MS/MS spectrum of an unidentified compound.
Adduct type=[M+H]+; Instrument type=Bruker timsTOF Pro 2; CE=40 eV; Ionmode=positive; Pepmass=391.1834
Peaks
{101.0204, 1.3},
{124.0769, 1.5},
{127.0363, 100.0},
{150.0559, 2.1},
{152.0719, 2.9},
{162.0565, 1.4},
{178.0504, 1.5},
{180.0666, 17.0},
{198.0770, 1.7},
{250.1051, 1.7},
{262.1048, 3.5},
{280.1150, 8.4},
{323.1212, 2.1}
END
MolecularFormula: C21H24F2N2O3. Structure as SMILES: C1CCC(N(Cc2cc(F)ccc2F)C(=O)c2coc(C3CCOCC3)n2)C1.
